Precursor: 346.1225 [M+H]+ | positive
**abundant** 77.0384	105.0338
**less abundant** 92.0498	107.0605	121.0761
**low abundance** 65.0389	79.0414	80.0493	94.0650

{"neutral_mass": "345.1147", "formula": "C17H19N3O3S", "fragments": "105.0338 C7H5O+; 92.0498 C6H6N+; 77.0384 C6H5+", "rdbe": "10", "groups": "amide, sulfonamide, benzene ring, pyridine", "smiles": "CN(Cc1cccnc1)S(=O)(=O)C1CN(C(=O)c2ccccc2)C1", "instrument": "Bruker timsTOF Pro 2", "collision_energy": "60 eV", "ccs": "175.4"}
